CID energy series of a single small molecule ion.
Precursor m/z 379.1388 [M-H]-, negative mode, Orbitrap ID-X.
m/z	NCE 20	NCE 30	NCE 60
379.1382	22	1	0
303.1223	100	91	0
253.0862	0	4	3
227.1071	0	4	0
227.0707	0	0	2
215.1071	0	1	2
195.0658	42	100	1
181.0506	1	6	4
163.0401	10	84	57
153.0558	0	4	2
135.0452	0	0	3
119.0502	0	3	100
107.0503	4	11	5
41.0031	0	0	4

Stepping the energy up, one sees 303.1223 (C17H19O5-) lose its lead to 119.0502 (C8H7O-).
Formula: C19H24O8
Class: Benzoic acids and derivatives
Smiles: c1(C)c(OC2=C(C)C(=O)C(O)C(C)(OC)C2O)cc(C)c(C(=O)OC)c1O
Name: methyl 4-(4,6-dihydroxy-5-methoxy-2,5-dimethyl-3-oxocyclohexen-1-yl)oxy-2-hydroxy-3,6-dimethylbenzoate
